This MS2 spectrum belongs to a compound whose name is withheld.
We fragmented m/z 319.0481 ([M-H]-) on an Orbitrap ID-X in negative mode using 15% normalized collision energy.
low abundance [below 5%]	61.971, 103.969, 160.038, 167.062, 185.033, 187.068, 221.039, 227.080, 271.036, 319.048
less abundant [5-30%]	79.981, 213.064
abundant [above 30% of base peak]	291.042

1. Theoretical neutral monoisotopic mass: 320.0555
2. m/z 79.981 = H2NO2S-
3. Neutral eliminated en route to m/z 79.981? C11H8F3N3
4. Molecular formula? C11H11F3N4O2S
5. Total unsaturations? 7
6. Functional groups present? sulfonamide, benzene ring, trifluoromethyl
7. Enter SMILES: c1ccc(C(F)(F)F)c(-n2cc(CCS(N)(=O)=O)nn2)c1
